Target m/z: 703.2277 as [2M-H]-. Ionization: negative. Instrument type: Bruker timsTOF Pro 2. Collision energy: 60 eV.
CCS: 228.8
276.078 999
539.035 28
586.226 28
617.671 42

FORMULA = C18H16N4O4
SMILES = O=C(O)CNC(=O)Cc1ccc(NC(=O)c2n[nH]c3ccccc23)cc1
